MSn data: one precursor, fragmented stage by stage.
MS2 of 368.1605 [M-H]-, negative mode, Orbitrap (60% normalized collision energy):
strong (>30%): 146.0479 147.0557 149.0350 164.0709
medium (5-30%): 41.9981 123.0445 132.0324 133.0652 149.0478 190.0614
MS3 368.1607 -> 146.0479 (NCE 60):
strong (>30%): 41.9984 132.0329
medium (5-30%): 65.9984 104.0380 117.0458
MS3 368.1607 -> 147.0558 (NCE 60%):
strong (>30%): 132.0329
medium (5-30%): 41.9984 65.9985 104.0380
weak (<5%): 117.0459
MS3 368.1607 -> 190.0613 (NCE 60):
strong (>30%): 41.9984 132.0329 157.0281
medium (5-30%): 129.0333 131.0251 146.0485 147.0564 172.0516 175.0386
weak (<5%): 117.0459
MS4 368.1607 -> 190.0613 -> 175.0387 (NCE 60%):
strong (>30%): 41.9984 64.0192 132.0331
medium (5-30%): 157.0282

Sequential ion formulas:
C20H22N3O4- -(C12H16NO3)-> C8H6N2O-
C20H22N3O4- -(C12H15NO3)-> C8H7N2O-
C20H22N3O4- -(C11H14O2)-> C9H8N3O2- -(CH3)-> C8H5N3O2-
1. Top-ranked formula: C20H23N3O4
2. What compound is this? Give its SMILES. c1cc(C(=O)NC(C)c2cc(OC)c(OC)cc2C)cc2c1[nH]c(=O)n2C
